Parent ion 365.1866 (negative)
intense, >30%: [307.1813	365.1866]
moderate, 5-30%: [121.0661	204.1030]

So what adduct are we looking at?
[M-H]-
Neutral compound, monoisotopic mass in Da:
366.1943
Molecular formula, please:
C22H26N2O3
Groups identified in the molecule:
amide; benzene ring; piperidine
Propose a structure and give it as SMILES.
CCc1cccc(OCC(=O)Nc2cccc(C(=O)N3CCCCC3)c2)c1
Instrument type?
Orbitrap ID-X
Which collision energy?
20% (normalized)
